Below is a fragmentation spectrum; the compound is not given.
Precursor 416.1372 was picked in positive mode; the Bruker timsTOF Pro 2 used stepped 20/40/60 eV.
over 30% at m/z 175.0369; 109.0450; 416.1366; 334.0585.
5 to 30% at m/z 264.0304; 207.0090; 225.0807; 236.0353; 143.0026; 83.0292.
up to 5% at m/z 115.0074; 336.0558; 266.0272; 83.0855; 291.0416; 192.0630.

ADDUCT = [M+H]+
FORMULA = C17H20F3N5O2S
SMILES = O=C(CSc1nnnn1C1CCCCC1)NCc1ccccc1OC(F)(F)F
NAME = 2-[(1-cyclohexyl-1H-1,2,3,4-tetrazol-5-yl)sulfanyl]-N-{[2-(trifluoromethoxy)phenyl]methyl}acetamide
